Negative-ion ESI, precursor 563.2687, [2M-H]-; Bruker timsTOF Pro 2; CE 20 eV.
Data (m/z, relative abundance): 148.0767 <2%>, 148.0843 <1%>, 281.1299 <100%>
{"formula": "C17H18N2O2", "smiles": "CC(C(=O)N1CCCc2cccc(O)c21)c1cccnc1"}
